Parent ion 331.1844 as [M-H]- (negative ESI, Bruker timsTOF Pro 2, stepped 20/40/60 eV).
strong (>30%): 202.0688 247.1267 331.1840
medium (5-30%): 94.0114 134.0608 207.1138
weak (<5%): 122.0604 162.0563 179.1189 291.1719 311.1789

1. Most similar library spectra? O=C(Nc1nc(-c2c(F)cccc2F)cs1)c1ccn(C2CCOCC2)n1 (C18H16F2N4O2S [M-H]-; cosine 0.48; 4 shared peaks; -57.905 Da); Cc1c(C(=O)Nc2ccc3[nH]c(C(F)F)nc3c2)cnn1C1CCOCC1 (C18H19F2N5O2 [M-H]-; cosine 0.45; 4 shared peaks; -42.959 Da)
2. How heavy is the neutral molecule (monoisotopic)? 332.1911
3. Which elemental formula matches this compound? C16H26F2N2O3
4. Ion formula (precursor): C16H25F2N2O3-
5. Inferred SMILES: CN(C)C(=O)C1CCCC(NC(=O)C(F)(F)C2(O)CCCC2)C1
